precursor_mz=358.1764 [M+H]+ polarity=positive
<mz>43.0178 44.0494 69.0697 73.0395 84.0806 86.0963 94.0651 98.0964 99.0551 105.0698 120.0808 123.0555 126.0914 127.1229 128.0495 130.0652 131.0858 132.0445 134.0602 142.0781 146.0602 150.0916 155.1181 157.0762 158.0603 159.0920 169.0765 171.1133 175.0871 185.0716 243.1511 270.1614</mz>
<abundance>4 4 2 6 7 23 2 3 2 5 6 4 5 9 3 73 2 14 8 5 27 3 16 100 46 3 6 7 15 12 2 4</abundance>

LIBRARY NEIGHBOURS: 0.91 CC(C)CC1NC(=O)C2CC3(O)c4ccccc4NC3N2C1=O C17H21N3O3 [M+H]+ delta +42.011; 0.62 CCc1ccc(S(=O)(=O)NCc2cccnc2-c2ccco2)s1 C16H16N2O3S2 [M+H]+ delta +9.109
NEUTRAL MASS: 357.1689
FORMULA: C19H23N3O4
PRECURSOR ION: C19H24N3O4+
CLASS: Organoheterocyclic compounds > Indoles and derivatives > Pyrroloindoles
SMILES: C12N(C(C)=O)c3ccccc3C1(O)CC1C(=O)NC(CC(C)C)C(=O)N12
NAME: Protubonine A
INSTRUMENT: Orbitrap ID-X
COLLISION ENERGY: 60% (normalized)
